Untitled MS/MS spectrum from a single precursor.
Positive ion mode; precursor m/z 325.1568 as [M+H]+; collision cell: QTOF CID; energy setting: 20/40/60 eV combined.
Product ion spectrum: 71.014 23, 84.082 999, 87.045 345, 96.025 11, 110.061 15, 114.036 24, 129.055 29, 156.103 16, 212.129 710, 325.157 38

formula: C16H21FN2O4
smiles: O=C(CC1OCCCO1)N1CCCC(Oc2ncccc2F)C1
